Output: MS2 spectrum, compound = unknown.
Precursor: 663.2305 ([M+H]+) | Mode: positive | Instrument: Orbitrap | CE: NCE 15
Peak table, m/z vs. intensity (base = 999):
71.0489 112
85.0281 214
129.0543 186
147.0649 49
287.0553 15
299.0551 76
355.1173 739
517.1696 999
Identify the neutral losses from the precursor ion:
C6H10O4 (an anhydro-deoxyhexose) to 517.1696
State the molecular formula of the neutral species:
C32H38O15
Moieties:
phenol, alcohol, glycoside, benzene ring, prenyl
Which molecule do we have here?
Epimedoside A
Structure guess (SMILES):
CC(C)=CCc1c(OC2OC(CO)C(O)C(O)C2O)cc(O)c2c(=O)c(OC3OC(C)C(O)C(O)C3O)c(-c3ccc(O)cc3)oc12
Most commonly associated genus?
Epimedium
